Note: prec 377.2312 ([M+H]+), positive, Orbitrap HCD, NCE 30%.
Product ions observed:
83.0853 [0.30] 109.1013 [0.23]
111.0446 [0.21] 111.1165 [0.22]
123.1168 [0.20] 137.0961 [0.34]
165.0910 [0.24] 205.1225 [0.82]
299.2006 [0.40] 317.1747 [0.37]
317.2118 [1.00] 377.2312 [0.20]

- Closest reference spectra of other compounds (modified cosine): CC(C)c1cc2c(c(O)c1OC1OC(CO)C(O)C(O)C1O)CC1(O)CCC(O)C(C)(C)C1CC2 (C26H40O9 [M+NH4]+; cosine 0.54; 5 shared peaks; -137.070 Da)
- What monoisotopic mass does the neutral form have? 376.2250
- Determine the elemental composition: C22H32O5
- What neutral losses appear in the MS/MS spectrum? C2H4O2 (acetic acid) to 317.2118
- What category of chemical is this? Lipids and lipid-like molecules > Prenol lipids > Diterpenoids
- Which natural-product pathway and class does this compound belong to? Terpenoids; Diterpenoids
- Predicted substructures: carboxylic acid, ester, ketone
- Molecule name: 16-Acetoxy-6-oxo-7,13-labdadien-15-oic acid
- Structure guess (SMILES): CC(=O)OCC(=CC(=O)O)CCC1C(C)=CC(=O)C2C(C)(C)CCCC12C
